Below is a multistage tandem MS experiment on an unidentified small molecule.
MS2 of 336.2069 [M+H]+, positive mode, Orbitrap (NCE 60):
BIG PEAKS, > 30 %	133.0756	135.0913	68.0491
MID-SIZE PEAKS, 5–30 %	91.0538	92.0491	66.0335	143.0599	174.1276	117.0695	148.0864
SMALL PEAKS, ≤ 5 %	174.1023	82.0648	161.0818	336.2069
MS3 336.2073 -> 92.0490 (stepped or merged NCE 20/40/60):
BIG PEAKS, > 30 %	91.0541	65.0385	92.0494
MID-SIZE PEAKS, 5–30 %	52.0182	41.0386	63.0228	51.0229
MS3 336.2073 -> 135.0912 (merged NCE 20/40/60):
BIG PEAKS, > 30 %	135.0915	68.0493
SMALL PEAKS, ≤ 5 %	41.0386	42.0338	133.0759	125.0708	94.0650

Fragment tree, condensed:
C21H26N3O+ -(C15H20N2O)-> C6H6N+
C21H26N3O+ -(C13H15NO)-> C8H11N2+
Formula	C21H25N3O
Smiles	Cc1cc(C(=O)N2CCC(Cc3ccccc3)CC2)nc(C2CC2)n1
